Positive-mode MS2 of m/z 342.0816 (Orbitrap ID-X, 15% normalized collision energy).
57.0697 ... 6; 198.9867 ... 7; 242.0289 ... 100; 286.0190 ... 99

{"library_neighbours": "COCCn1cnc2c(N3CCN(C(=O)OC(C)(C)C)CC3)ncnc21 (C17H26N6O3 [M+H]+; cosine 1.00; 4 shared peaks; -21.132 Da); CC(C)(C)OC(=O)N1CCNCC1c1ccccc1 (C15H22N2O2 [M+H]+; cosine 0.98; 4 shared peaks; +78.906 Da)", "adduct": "[M+H]+", "formula": "C14H20BrN3O2", "fragments": "286.0190 C10H13BrN3O2+; 242.0289 C9H13BrN3+; 198.9867 C7H8BrN2+", "smiles": "CC(C)(C)OC(=O)N1CCN(c2ccc(Br)cn2)CC1"}
